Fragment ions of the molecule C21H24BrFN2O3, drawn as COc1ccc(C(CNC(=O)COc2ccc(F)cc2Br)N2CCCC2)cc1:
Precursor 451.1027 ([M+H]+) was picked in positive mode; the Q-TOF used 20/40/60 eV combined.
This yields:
above 30% of base peak: 380.0290 147.0812 162.0921 150.0919 96.0372 191.0948
5-30%: 72.0810 121.0652 202.9504 135.0795 451.1017 131.0734 134.0731 124.0325
CCS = 197.8
